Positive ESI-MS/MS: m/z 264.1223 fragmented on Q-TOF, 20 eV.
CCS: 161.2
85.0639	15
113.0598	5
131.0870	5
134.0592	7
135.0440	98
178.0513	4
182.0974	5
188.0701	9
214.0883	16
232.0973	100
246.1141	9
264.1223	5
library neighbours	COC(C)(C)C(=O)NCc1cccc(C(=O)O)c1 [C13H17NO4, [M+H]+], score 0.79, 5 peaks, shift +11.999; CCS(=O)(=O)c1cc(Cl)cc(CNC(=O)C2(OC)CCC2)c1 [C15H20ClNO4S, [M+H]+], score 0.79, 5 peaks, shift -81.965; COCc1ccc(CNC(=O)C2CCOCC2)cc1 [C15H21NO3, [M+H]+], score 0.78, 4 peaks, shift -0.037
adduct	[M+H]+
formula	C14H17NO4
fragments	246.1141 C14H16NO3+; 232.0973 C13H14NO3+; 214.0883 C13H12NO2+; 135.0440 C8H7O2+; 85.0639 C5H9O+
smiles	COC(C(=O)NCc1cccc(C(=O)O)c1)C1CC1
